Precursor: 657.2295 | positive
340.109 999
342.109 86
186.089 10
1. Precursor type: [2M+Na]+
2. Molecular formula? C16H19N3O2S
3. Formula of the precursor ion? C32H38N6NaO4S2+
4. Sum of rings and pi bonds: 9
5. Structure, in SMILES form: c1(CNC(=O)N(Cc2cccc(O)c2)C2CC2)nc(C)cs1
6. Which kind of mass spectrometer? Bruker timsTOF Pro 2
7. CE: 20/40/60 eV combined
8. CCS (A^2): 243.6
